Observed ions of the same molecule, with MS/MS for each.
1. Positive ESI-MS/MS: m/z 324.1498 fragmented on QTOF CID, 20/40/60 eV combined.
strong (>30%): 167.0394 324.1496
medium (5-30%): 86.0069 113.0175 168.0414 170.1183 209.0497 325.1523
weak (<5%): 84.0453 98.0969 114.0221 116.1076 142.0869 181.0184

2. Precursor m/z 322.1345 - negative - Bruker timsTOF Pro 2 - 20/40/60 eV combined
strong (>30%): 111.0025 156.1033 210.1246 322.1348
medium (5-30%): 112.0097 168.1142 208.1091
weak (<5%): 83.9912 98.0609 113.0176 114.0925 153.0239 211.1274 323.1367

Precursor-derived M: 323.1425 from 324.1498 as [M+H]+; 323.1418 from 322.1345 as [M-H]-.
- Provide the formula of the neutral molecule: C14H21N5O2S
- Give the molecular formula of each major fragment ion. from the [M-H]- precursor, 156.1033 C8H14NO2-; 153.0239 C5H5N4S-
- Structure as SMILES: Cc1cn2nc(NCCC(=O)N3CC(C)OC(C)C3)sc2n1
